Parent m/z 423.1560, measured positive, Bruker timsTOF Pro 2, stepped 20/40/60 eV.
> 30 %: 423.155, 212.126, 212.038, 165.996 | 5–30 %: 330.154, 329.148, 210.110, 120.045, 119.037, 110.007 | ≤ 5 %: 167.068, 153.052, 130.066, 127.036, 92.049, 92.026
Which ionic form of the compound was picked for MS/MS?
[M+H]+
Mass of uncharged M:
422.1476
Formula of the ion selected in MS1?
C21H25F2N2O3S+
Write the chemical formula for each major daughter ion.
212.126 C12H16F2N+; 212.038 C9H10NO3S+; 165.996 C7H4NO2S+
Determine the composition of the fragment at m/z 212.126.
C12H16F2N+
Anyone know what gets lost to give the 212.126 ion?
C9H9NO3S
What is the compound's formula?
C21H24F2N2O3S
Unsaturation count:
10
Please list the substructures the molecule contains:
amide; aniline nitrogen; sulfonamide; benzene ring; piperidine; aryl fluoride
Structure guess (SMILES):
CCS(=O)(=O)Nc1ccccc1C(=O)N1CCC(Cc2ccc(F)c(F)c2)CC1
